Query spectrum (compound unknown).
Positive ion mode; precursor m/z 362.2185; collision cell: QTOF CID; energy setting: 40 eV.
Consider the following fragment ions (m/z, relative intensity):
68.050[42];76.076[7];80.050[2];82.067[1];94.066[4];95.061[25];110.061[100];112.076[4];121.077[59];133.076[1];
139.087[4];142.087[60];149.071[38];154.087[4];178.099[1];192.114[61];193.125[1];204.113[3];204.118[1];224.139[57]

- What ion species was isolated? [M+H]+
- Assigned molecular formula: C18H27N5O3
- Tentative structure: COCCN1C(=O)CC(CNCc2c(C)noc2C)C1c1cnn(C)c1
